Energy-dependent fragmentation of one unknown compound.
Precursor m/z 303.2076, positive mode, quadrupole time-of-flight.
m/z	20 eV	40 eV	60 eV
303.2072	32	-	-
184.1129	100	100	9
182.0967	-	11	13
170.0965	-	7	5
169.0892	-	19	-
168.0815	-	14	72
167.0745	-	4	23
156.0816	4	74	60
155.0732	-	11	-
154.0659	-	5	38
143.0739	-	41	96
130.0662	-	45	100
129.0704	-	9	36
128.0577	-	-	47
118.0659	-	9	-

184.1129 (C13H14N+) dominates at low energy and 130.0662 (C9H8N+) at high energy.
Which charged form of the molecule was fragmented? [M+H]+
Assign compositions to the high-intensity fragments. 184.1129 C13H14N+; 182.0967 C13H12N+; 169.0892 C12H11N+; 168.0815 C12H10N+; 167.0745 C12H9N+; 156.0816 C11H10N+; 155.0732 C11H9N+; 154.0659 C11H8N+
Which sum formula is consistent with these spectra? C18H26N2O2
What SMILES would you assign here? CCOCC(O)CN1CCCCC1c1cc2ccccc2[nH]1
